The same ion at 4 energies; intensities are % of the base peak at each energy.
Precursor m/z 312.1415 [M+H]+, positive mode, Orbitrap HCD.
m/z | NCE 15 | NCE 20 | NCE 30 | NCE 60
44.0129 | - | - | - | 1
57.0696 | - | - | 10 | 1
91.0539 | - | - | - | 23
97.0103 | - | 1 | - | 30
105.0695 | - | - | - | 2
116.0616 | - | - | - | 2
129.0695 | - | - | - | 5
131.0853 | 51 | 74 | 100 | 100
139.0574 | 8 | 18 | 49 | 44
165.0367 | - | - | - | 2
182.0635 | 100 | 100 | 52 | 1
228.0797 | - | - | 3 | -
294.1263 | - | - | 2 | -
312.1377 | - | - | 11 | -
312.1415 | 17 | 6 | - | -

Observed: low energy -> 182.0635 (C9H12NOS+) base peak; high energy -> 131.0853 (C10H11+) base peak.
Can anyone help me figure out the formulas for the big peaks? 182.0635 C9H12NOS+, 139.0574 C8H11S+, 131.0853 C10H11+, 97.0103 C5H5S+, 91.0539 C7H7+, 57.0696 C4H9+. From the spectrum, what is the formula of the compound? C19H21NOS. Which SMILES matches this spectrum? O=C(NC1CCCc2ccccc21)c1csc2c1CCCC2.
